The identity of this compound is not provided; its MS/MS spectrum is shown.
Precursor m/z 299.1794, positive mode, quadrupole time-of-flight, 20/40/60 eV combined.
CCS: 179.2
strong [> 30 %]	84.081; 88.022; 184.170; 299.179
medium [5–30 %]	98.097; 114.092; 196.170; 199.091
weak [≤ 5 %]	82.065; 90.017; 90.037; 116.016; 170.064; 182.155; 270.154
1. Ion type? [M+H]+
2. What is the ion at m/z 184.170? C11H22NO+
3. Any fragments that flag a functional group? 84.081 = tetrahydropyridinium (piperidine type)
4. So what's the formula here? C15H26N2O2S
5. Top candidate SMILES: O=C(C1CSCN1)N1CCC(OCC2CCCC2)CC1
